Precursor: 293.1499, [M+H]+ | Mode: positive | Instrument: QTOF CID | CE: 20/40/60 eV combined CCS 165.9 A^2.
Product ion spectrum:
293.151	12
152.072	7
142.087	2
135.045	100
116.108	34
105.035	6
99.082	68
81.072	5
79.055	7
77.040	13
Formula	C15H20N2O4
Groups	urea, benzene ring
Smiles	O=C(NCc1cccc2c1OCO2)NCC1CCOCC1
